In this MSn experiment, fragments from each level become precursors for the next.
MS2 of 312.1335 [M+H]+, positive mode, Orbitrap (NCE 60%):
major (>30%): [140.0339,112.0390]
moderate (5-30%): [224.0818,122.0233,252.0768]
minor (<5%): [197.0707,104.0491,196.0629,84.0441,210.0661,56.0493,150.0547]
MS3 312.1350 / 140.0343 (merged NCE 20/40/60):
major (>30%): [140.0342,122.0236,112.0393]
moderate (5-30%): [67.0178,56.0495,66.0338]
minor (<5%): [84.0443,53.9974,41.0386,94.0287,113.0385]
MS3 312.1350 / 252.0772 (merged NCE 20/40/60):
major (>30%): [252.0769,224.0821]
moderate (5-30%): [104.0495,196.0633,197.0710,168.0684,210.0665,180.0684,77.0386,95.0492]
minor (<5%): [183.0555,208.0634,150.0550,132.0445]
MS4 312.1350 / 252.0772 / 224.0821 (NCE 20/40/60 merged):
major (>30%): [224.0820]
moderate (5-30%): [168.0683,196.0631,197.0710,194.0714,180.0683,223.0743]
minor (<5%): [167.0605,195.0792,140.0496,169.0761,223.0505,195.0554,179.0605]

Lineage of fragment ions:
C17H18N3O3+, minus C3H8O gives C14H10N3O2+, minus CO gives C13H10N3O+
Identify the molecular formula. C17H17N3O3. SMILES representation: N(C(=O)c1cccnc1OC(C)C)c1ccc2c(c1)CC(=O)N2.
